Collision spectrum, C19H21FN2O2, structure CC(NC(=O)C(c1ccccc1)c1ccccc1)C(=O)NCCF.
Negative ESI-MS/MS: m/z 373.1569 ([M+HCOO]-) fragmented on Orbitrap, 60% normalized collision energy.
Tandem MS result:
peak	m/e	rel_int	assignment
1	41.998	8	CNO-
2	44.998	26
3	97.040	4	C4H5N2O-
4	111.020	7	C4H3N2O2-
5	139.051	7	C6H7N2O2-
6	165.070	12	C13H9-
7	167.086	100	C13H11-
